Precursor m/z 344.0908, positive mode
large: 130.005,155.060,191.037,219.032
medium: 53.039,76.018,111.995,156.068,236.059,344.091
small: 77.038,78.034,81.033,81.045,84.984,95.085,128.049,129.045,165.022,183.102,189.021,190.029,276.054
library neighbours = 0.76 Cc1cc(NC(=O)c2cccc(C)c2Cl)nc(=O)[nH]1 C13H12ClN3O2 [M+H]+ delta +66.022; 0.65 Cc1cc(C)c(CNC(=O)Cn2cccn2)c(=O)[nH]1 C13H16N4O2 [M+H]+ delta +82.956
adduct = [M+H]+
candidate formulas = C16H14ClN5O2 (-0.2 ppm), C21H13NO4 (-2.7 ppm), C14H18NO7P (+4.2 ppm); 41 CHNOPSFCl formulas within 5 ppm
formula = C16H14ClN5O2
fragments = 236.059 C11H11ClN3O+; 219.032 C11H8ClN2O+; 191.037 C10H8ClN2+; 189.021 C10H6ClN2+; 156.068 C10H8N2+; 155.060 C10H7N2+; 81.045 C4H5N2+; 81.033 C5H5O+
smiles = O=C(Cn1cccn1)N1CCc2nc3ccc(Cl)cn3c(=O)c2C1
instrument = Orbitrap ID-X, MSn scans merged into one pseudo-MS2
collision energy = NCE 20/30/40/60 merged
